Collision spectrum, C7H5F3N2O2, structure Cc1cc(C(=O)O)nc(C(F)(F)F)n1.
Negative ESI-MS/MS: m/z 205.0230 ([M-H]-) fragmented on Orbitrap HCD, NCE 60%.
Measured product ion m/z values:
111.025 170
91.019 27
68.995 999 CF3-
64.019 282
50.003 35
